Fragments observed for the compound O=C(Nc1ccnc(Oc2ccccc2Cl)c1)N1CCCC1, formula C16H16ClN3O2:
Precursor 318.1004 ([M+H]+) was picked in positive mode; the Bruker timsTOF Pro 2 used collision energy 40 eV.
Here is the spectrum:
**Abundant (>30%)** 247.028 [C12H8ClN2O2+]
**Less abundant (5-30%)** 119.025; 211.052
**Low abundance (<5%)** 222.033
CCS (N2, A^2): 175.0
